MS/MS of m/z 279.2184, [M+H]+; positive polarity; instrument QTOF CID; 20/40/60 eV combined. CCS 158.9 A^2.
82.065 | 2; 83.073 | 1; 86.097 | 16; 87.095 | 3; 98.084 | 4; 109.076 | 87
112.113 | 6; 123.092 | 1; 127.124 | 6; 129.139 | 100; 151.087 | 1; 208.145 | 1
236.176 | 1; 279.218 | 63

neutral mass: 278.2107
formula: C15H26N4O
precursor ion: C15H27N4O+
smiles: C1C(CC)N(C(=O)CCc2cnn(C)c2C)CCN1C
name: 3-(1,5-dimethyl-1H-pyrazol-4-yl)-1-(2-ethyl-4-methylpiperazin-1-yl)propan-1-one
